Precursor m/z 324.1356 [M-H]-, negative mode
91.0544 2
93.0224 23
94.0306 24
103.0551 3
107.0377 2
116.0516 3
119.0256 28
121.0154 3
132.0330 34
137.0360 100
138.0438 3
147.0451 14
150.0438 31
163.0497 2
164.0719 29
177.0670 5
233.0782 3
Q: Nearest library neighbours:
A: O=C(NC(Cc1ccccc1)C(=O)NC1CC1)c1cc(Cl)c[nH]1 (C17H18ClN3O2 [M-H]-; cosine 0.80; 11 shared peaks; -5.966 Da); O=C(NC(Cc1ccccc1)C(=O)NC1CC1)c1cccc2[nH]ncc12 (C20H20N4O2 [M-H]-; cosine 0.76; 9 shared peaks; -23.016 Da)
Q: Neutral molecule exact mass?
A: 325.1426
Q: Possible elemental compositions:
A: C18H19N3O3 (+0.7 ppm), C15H23ClF3NO (+2.6 ppm), C13H25F2N3S2 (-9.0 ppm); 39 CHNOPSFCl formulas within 10 ppm
Q: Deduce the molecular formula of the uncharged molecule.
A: C18H19N3O3
Q: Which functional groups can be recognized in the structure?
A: amide, benzene ring, pyridine
Q: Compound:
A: N-cyclopropyl-2-[(2-hydroxypyridin-3-yl)formamido]-3-phenylpropanamide
Q: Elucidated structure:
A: O=C(NC(Cc1ccccc1)C(=O)NC1CC1)c1cccnc1O
Q: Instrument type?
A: Bruker timsTOF Pro 2
Q: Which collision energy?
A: 40 eV
Q: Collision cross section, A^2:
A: 179.6
